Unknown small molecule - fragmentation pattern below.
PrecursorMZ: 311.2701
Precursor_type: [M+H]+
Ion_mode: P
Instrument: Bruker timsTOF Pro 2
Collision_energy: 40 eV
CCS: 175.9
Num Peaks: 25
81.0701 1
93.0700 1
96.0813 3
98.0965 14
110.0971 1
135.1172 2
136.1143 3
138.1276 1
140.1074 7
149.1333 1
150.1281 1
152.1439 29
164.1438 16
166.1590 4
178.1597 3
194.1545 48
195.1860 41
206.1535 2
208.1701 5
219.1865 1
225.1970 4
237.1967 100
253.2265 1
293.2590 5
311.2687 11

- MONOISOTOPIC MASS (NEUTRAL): 310.2620
- Assign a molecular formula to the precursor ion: C18H35N2O2+
- Assigned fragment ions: 237.1967 C14H25N2O+, 195.1860 C12H23N2+, 194.1545 C12H20NO+, 164.1438 C11H18N+, 152.1439 C10H18N+
- Product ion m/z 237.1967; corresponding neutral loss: C4H10O
- Candidate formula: C18H34N2O2
- Anyone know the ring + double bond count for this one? 3
- Compound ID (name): 1-{2-[1-(3-hydroxy-3-methylbutyl)piperidin-4-yl]azepan-1-yl}ethan-1-one
- Give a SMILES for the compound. CC(=O)N1CCCCCC1C1CCN(CCC(C)(C)O)CC1
